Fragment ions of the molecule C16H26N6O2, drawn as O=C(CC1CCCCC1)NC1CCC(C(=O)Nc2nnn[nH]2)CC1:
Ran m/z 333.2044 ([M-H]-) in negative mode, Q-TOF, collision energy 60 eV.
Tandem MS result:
(68.0014 0.04) | (84.0307 0.23) CH2N5- | (95.0236 0.09) | (110.0481 0.09) C3H4N5- | (123.0820 0.25) C8H11O- | (124.0763 1.00) C7H10NO- | (139.1118 0.09) C9H15O- | (140.1077 0.38) C8H14NO- | (148.0867 0.04) | (149.0713 0.66) C8H9N2O- | (164.0839 0.05) | (166.0985 0.52) | (166.1236 0.66) C10H16NO- | (290.1778 0.04) | (290.1867 0.07)
CCS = 192.5
